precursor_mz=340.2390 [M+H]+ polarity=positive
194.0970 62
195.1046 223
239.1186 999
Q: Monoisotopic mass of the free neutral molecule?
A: 339.2311
Q: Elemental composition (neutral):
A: C21H29N3O
Q: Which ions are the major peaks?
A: 239.1186 C15H15N2O+, 195.1046 C14H13N+, 194.0970 C14H12N+
Q: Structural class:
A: Organoheterocyclic compounds > Pyridines and derivatives > Pheniramines
Q: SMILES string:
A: CC(C)N(CCC(C(N)=O)(c1ccccc1)c1ccccn1)C(C)C
Q: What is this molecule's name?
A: disopyramide
Q: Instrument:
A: Orbitrap ID-X
Q: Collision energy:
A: 30% (normalized)
